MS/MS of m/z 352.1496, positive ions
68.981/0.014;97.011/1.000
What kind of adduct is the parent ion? [M+H]+
State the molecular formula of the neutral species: C17H22FN3O2S
Please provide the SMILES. Cc1noc(C)c1CC(=O)NCC1CC(F)CN1Cc1cccs1
Instrument: Bruker timsTOF Pro 2
Energy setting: 60 eV
Collision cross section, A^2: 181.9
